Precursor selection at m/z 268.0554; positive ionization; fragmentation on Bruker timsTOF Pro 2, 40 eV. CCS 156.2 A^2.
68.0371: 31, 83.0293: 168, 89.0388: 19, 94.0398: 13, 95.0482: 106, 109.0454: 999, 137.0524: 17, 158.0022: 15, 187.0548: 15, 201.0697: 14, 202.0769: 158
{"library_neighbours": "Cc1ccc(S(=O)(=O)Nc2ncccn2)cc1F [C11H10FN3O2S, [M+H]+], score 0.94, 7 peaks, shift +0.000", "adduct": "[M+H]+", "formula": "C11H10FN3O2S", "precursor_ion": "C11H11FN3O2S+", "smiles": "Cc1cc(F)cc(S(=O)(=O)Nc2ncccn2)c1", "name": "3-fluoro-5-methyl-N-(pyrimidin-2-yl)benzene-1-sulfonamide"}
